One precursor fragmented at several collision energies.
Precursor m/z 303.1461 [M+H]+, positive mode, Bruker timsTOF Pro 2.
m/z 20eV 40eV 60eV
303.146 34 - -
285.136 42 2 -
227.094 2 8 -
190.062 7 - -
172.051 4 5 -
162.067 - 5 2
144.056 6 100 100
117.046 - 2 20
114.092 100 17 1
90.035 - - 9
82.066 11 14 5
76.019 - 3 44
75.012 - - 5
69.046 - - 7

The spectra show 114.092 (C6H12NO+) as the strongest signal at low energy, with 144.056 (C8H6N3+) taking its place at high energy.
Which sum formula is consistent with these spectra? C15H18N4O3. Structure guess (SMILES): COC1CC(CO)N(C(=O)c2cc(-n3cccn3)ccn2)C1.
